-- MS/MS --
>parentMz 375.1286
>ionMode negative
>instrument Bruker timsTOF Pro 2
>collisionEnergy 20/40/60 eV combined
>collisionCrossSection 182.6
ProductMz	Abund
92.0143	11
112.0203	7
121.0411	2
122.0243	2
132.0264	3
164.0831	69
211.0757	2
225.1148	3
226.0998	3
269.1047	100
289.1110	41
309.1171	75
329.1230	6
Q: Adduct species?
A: [M+HCOO]-
Q: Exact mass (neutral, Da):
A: 330.1304
Q: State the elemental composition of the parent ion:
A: C15H18F3N4O4-
Q: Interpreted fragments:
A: 329.1230 C14H16F3N4O2-, 309.1171 C14H15F2N4O2-, 289.1110 C14H14FN4O2-, 269.1047 C14H13N4O2-, 164.0831 C8H10N3O-, 112.0203 C5H3FNO-, 92.0143 C5H2NO-
Q: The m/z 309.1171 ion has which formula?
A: C14H15F2N4O2-
Q: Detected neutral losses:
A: CH2O2 (formic acid from the adduct) to 329.1230
Q: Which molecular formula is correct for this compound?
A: C14H17F3N4O2
Q: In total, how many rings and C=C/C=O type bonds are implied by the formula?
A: 7
Q: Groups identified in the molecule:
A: amide; pyridine; pyrrolidine; trifluoromethyl
Q: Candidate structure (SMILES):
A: CN(C)c1ccc(C(=O)N2CC(C(N)=O)C(C(F)(F)F)C2)cn1
